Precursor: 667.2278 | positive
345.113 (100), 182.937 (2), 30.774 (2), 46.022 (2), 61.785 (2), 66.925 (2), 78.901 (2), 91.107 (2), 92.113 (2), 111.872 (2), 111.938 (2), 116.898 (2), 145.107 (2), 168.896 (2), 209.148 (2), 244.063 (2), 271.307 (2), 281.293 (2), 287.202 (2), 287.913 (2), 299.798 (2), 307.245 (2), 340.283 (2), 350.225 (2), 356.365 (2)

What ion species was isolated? [2M+Na]+
Proposed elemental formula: C15H19ClN4O2
Proposed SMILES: C1(NC(=O)c2[nH]nc(C3CC3)c2Cl)CCC(=O)NC1C1CC1
MS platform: Bruker timsTOF Pro 2
Collision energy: 60 eV
Collision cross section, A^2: 257.1
